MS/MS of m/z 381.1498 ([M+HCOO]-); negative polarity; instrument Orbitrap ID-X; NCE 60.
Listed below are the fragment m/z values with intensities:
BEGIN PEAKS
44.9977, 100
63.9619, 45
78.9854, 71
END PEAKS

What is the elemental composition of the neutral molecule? C17H24N2O3S. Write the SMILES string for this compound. O=C(NC1CCS(=O)(=O)C1)N1CCC(Cc2ccccc2)CC1.
